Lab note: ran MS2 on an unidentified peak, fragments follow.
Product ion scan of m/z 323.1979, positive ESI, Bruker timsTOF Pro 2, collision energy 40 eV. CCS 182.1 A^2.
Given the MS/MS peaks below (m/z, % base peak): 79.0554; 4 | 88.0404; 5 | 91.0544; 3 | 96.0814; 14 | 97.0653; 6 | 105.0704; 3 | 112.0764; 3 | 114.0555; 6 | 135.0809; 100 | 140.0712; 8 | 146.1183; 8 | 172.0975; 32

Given [M+H]+, one obtains M = 323.1979 - 1.0073 = 322.1906 Da.
A 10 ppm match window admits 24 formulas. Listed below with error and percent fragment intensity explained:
C15H23FN6O -3.5 ppm, 69%
C17H26N2O4 +4.2 ppm, 98%
C17H27ClN4 -5.6 ppm, 63%
C17H26N2O4 explains m/z 146.1183 as C7H16NO2+, a fragment for which C15H23FN6O has no subformula.
On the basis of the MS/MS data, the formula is C17H26N2O4 (+4.2 ppm; 6 rings and double bonds).
Observed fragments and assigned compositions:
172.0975 C8H14NO3+, loss of C9H13NO
146.1183 C7H16NO2+, loss of C10H11NO2
140.0712 C7H10NO2+, loss of C10H17NO2
135.0809 C9H11O+, loss of C8H16N2O3
114.0555 C5H8NO2+, loss of C12H19NO2
97.0653 C6H9O+, loss of C11H18N2O3
96.0814 C6H10N+, loss of C11H17NO4
Which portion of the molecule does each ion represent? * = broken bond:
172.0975 *C(=O)N1CC(OC)CC1(C)CO
146.1183 *N1CC(OC)CC1(C)CO
135.0809 *Cc1ccc(OC)cc1C
The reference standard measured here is 2-(hydroxymethyl)-4-methoxy-N-[(4-methoxy-2-methylphenyl)methyl]-2-methylpyrrolidine-1-carboxamide, C17H26N2O4, COc1ccc(CNC(=O)N2CC(OC)CC2(C)CO)c(C)c1.
